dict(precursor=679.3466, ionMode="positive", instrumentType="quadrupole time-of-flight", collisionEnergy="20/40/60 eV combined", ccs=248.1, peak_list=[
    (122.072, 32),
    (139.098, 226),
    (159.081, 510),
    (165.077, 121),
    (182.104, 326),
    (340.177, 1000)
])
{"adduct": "[2M+H]+", "neutral_mass": "339.1695", "formula": "C18H21N5O2", "rdbe": "11", "smiles": "Cc1c(C(C)NC(=O)NCc2nnc3n2CCC3)oc2ccccc12"}
